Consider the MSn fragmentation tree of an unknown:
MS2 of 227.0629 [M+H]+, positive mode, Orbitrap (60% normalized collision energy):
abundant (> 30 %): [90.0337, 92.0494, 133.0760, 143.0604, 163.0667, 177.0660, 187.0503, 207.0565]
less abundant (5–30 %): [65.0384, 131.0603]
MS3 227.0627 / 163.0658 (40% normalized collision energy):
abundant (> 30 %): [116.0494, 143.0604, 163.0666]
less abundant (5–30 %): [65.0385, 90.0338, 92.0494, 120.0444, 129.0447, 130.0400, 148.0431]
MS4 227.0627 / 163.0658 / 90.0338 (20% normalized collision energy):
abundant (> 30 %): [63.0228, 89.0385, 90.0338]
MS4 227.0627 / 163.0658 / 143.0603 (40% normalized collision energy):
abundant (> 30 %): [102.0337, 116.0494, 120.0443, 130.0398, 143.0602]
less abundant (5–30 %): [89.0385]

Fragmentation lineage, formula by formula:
C10H9F2N2O2+, minus CHFO2 gives C9H8FN2+, minus FH gives C9H7N2+
{"formula": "C10H8F2N2O2", "smiles": "Cn1c(C(F)F)nc2cc(C(=O)O)ccc21", "name": "2-(difluoromethyl)-1-methyl-1H-1,3-benzodiazole-5-carboxylic acid"}
